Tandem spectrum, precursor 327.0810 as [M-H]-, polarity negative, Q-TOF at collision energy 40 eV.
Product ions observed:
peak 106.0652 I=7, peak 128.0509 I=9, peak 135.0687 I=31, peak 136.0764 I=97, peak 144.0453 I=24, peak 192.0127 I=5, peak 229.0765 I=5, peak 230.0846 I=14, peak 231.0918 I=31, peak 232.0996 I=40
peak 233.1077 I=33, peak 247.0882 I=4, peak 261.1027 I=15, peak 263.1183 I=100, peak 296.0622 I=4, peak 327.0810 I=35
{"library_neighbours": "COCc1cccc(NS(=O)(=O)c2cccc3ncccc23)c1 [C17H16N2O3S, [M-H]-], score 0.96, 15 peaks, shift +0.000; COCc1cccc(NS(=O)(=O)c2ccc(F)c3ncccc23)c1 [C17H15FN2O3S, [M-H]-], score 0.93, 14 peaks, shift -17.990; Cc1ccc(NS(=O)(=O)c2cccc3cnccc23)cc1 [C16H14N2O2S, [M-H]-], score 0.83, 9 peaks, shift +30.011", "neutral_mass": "328.0882", "candidate_formulas": "C17H16N2O3S (+0.3 ppm), C13H20F3O2PS (+2.8 ppm), C18H17O4P (+5.6 ppm), C17H13FN2O4 (+7.1 ppm); 79 CHNOPSFCl formulas within 10 ppm", "formula": "C17H16N2O3S", "smiles": "COCc1cccc(NS(=O)(=O)c2ccc3ncccc3c2)c1"}
